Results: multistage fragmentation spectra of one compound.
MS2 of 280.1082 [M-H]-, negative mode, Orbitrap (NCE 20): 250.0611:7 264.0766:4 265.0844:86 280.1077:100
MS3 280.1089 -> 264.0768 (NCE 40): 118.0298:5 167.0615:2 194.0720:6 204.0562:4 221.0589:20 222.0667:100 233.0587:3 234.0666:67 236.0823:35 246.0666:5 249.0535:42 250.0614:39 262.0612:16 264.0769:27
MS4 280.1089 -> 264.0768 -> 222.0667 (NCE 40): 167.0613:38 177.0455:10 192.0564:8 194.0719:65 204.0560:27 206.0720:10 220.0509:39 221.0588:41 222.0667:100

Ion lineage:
C16H14N3O2- -(CH4)-> C15H10N3O2- -(C2H2O)-> C13H8N3O-
- Assigned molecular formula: C16H15N3O2
- Structure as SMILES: COc1cc2ncnc(Nc3ccccc3)c2cc1OC
